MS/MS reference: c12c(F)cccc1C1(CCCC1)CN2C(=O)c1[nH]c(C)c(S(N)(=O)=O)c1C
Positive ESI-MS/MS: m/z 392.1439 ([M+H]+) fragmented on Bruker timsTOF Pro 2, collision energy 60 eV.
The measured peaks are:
strong (>30%): 124.057 [C7H7FN+] 136.041 148.057 [C9H7FN+] 184.007 [C7H6NO3S+] 201.034
medium (5-30%): 80.050 92.050 108.045 120.045 122.061 146.043 150.036 164.052 165.996 176.051 [C10H7FNO+] 192.119 [C12H15FN+]
CCS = 191.3
